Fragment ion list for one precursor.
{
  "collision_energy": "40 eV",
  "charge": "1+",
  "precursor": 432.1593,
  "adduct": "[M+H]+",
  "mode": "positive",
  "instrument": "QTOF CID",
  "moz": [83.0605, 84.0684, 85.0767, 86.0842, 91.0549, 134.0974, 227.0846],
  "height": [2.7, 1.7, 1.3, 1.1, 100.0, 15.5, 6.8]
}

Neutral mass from [M+H]+: 432.1593 - 1.0073 = 431.1520 Da.
For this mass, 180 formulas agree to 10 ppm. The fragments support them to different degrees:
C14H25N9O3S2 -0.4 ppm, 100%
C21H25N3O5S +1.2 ppm, 100%
C13H21N9O8 +1.7 ppm, 100%
Product-ion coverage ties C21H25N3O5S with C13H21N9O8; formula assigned as C21H25N3O5S (+1.2 ppm, RDBE 11).
Fragment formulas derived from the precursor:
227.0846 C10H15N2O2S+, loss of C11H11NO3
134.0974 C9H12N+, loss of C12H14N2O5S
91.0549 C7H7+, loss of C14H19N3O5S; benzyl/tropylium
With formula C21H25N3O5S, the structure that explains the spectrum is CC(NC(=O)OCc1ccccc1)C(=O)N1CCN(S(=O)(=O)c2ccccc2)CC1.
